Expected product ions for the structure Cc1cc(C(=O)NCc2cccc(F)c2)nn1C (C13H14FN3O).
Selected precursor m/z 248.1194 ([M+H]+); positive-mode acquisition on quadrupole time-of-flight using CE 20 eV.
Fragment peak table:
248.120 6
231.094 3
205.114 6
123.056 100
109.046 16
